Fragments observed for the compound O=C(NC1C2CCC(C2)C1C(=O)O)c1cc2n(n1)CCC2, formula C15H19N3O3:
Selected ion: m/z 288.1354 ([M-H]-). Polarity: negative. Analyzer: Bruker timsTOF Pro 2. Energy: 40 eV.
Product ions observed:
79.0299 : 43 C4H3N2- / 105.0457 : 66 C6H5N2- / 107.0615 : 696 C6H7N2- / 150.0678 : 1000 C7H8N3O- / 288.1339 : 179 C15H18N3O3-
Collision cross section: 179.6
